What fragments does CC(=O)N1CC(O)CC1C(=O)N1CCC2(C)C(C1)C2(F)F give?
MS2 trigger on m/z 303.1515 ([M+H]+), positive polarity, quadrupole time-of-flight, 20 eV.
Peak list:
|peak_mz|Intensity|
|:-:|:-:|
|86.062|0.064|
|121.068|0.035|
|128.071|1.000|
|156.062|0.097|
|156.066|0.742|
|303.151|0.023|
